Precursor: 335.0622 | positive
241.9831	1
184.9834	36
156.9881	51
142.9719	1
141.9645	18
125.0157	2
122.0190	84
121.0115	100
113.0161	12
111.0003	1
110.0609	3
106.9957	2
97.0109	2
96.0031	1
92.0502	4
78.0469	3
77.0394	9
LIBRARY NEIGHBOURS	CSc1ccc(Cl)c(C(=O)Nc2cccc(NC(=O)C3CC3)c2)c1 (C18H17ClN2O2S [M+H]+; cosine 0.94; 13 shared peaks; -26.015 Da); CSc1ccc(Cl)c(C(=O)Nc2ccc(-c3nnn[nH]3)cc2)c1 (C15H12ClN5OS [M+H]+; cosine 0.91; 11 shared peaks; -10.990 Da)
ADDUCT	[M+H]+
FORMULA	C16H15ClN2O2S
PRECURSOR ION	C16H16ClN2O2S+
FRAGMENTS	184.9834 C8H6ClOS+, 156.9881 C7H6ClS+, 141.9645 C6H3ClS+, 122.0190 C7H6S+, 121.0115 C7H5S+
GROUPS	amide; thioether; benzene ring; aryl chloride
SMILES	CSc1ccc(Cl)c(C(=O)Nc2cccc(NC(C)=O)c2)c1
INSTRUMENT	Bruker timsTOF Pro 2
COLLISION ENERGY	60 eV
CCS	187.3
